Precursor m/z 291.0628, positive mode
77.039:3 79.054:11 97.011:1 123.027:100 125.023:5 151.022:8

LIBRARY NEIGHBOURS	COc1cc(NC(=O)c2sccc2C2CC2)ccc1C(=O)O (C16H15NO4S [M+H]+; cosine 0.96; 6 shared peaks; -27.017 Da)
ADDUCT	[M+H]+
NEUTRAL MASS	290.0548
FORMULA	C14H14N2OS2
FRAGMENTS	151.022 C8H7OS+, 123.027 C7H7S+
GROUPS	amide, thiophene, thiazole
SMILES	c1(C2CC2)ccsc1C(=O)Nc1nc(C2CC2)cs1
NAME	3-cyclopropyl-N-(4-cyclopropyl-1,3-thiazol-2-yl)thiophene-2-carboxamide
INSTRUMENT	Bruker timsTOF Pro 2
COLLISION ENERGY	40 eV
CCS	164.8
